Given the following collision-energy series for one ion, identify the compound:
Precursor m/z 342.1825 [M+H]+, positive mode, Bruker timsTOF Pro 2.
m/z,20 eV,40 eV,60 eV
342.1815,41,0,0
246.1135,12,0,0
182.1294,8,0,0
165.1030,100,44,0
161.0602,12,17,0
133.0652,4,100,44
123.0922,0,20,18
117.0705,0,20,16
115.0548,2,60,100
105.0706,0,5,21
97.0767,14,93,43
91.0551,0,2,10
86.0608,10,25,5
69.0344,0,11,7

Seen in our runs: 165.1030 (C9H13N2O+) tops the low-energy scan, 115.0548 (C9H7+) tops the high-energy scan.
{"fragments": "246.1135 C14H16NO3+; 165.1030 C9H13N2O+; 161.0602 C10H9O2+; 133.0652 C9H9O+; 123.0922 C7H11N2+; 117.0705 C9H9+; 115.0548 C9H7+; 105.0706 C8H9+", "formula": "C19H23N3O3", "smiles": "Cc1cc(C)n(C(C)CC(=O)NC2CC(C(=O)O)c3ccccc32)n1"}
